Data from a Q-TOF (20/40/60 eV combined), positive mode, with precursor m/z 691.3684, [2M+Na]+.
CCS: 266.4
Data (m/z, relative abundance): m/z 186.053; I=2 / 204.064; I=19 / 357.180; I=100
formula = C18H26N2O4
smiles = Cc1cc(C)c(CC(=O)NC(C(=O)O)C2CCCCCC2)c(=O)[nH]1
name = 2-cycloheptyl-2-[2-(4,6-dimethyl-2-oxo-1,2-dihydropyridin-3-yl)acetamido]acetic acid
